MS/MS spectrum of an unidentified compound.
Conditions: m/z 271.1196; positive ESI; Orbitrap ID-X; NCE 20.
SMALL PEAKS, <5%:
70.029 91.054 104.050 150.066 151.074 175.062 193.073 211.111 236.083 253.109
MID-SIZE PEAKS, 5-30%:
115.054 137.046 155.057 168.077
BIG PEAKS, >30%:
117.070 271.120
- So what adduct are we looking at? [M+H]+
- Give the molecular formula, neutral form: C14H14N4O2
- Give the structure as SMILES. N(c1ncc(C(=O)NO)cn1)C1(c2ccccc2)CC1
